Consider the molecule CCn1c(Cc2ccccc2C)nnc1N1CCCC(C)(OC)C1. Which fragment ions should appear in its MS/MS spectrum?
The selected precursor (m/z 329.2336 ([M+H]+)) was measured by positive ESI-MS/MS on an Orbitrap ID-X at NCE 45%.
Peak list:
105.0695 : 3 C8H9+,
109.0643 : 3 C7H9O+,
149.0817 : 6 C7H9N4+,
177.1127 : 4 C9H13N4+,
201.1130 : 18 C11H13N4+,
215.1284 : 5 C12H15N4+,
229.1445 : 74 C13H17N4+,
241.1444 : 11 C14H17N4+,
268.1685 : 5,
269.1759 : 100 C16H21N4+,
297.2073 : 48 C18H25N4+,
329.2331 : 12 C19H29N4O+
